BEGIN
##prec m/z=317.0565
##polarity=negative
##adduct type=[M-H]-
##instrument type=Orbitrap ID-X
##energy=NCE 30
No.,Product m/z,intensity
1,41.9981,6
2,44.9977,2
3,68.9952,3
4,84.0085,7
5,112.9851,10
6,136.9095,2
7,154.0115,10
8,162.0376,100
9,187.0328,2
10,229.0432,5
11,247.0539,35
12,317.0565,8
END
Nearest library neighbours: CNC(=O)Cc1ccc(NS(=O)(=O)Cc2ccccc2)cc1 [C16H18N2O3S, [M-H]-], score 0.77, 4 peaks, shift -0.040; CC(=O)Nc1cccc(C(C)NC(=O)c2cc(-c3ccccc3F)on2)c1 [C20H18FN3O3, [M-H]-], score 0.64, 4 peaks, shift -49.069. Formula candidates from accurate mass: C9H20FN2O3PS2 (+0.2 ppm), C11H20Cl2O6 (+0.3 ppm), C11H16ClN4O3P (-3.4 ppm), C13H13F3N2O2S (-3.8 ppm), C8H19N2O7PS (-4.0 ppm); 42 CHNOPSFCl formulas within 5 ppm. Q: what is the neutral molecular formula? C13H13F3N2O2S. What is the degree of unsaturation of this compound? 7. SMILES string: Cc1ccc(-c2c[nH]cc2C(=O)NCC(O)C(F)(F)F)s1.
